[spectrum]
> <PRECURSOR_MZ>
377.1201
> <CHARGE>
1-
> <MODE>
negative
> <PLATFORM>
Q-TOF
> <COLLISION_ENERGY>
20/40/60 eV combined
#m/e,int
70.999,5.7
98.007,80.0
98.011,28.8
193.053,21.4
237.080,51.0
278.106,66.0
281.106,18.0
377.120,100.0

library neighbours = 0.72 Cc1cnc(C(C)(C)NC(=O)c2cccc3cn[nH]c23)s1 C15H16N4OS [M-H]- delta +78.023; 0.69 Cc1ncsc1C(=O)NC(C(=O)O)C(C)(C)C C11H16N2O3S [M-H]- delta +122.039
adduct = [M-H]-
neutral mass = 378.1281
formula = C18H23ClN4OS
precursor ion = C18H22ClN4OS-
rdbe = 9
smiles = s1cc(C)nc1C(C)(C)NC(=O)NC1CCN(c2ccc(Cl)cc2)C1
